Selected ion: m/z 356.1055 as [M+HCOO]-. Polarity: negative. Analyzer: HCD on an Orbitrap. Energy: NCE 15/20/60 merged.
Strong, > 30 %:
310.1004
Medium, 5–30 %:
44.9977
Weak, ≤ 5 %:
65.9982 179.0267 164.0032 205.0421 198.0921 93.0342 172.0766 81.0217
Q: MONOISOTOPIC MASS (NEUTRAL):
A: 311.1077
Q: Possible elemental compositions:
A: C10H19F5NO2P (-0.2 ppm), C19H18ClNO (-1.3 ppm), C10H22N3O4PS (+1.4 ppm), C20H13N3O (+4.6 ppm); 22 CHNOPSFCl formulas within 5 ppm
Q: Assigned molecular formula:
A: C19H18ClNO
Q: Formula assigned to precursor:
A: C20H19ClNO3-
Q: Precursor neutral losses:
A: CH2O2 (formic acid from the adduct) to 310.1004
Q: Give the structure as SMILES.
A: O=C1C=C(NCc2ccccc2)CC(c2ccc(Cl)cc2)C1
